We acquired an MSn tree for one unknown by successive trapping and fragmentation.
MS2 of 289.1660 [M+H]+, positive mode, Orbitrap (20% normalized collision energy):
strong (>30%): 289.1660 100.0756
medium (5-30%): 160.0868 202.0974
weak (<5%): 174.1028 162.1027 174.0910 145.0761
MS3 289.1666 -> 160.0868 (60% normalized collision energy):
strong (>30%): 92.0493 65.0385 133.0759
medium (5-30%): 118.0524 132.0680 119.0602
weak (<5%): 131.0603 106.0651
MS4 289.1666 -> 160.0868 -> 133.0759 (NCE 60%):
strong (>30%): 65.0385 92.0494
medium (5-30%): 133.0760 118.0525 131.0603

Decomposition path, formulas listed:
C15H21N4O2+ -(C6H11NO2)-> C9H10N3+ -(CHN)-> C8H9N2+
What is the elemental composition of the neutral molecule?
C15H20N4O2
Identify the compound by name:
N-[(1-methylbenzimidazol-2-yl)methyl]-2-morpholin-4-ylacetamide
Give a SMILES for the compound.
Cn1c(CNC(=O)CN2CCOCC2)nc2ccccc21
